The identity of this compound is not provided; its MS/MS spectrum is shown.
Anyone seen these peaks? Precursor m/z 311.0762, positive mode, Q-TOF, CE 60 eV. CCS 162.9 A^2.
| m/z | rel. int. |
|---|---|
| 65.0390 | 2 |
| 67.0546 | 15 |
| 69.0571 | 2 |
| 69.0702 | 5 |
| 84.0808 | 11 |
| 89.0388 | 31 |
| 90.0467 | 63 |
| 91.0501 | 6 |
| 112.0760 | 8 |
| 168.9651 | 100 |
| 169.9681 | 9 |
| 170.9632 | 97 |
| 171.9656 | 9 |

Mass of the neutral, [M+H]+ basis: 311.0762 - 1.0073 = 310.0689 Da
Allowing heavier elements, C14H19BrN2O fits at +2.7 ppm (RDBE 6).
Candidate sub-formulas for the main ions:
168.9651 C7H6Br+, loss of C7H14N2O
90.0467 C7H6+, loss of C7H14BrN2O
89.0388 C7H5+, loss of C7H15BrN2O
84.0808 C5H10N+, loss of C9H10BrNO
67.0546 C5H7+, loss of C9H13BrN2O
Spectrum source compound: CN(Cc1ccccc1Br)C(=O)C1CCC(N)C1, C14H19BrN2O.
